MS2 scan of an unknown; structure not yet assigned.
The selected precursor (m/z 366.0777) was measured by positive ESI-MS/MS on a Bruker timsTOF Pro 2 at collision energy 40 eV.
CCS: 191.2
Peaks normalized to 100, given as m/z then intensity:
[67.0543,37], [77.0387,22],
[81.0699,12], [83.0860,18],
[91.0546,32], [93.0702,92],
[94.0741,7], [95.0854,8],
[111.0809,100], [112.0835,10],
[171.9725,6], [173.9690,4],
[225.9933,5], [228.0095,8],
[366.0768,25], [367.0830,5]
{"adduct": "[M+H]+", "formula": "C17H17Cl2N3O2", "smiles": "c1(NC(=O)C2(C)CC3CCC2O3)cnn(-c2ccc(Cl)cc2Cl)c1"}
